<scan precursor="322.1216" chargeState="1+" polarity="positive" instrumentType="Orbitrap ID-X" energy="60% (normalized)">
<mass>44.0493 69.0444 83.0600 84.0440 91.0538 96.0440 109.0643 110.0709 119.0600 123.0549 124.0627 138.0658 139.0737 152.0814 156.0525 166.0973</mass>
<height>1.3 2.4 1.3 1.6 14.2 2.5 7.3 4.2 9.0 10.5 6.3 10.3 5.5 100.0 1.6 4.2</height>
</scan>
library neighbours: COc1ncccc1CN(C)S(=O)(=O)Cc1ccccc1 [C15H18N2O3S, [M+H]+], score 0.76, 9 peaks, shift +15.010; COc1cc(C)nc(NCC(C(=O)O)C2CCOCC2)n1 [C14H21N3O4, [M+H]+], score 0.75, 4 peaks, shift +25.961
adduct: [M+H]+
formula: C15H19N3O3S
fragments: 152.0814 C7H10N3O+; 123.0549 C6H7N2O+; 91.0538 C7H7+
groups: methoxy; sulfonamide; benzene ring; pyrimidine
smiles: CCN(c1nc(C)cc(OC)n1)S(=O)(=O)c1ccc(C)cc1
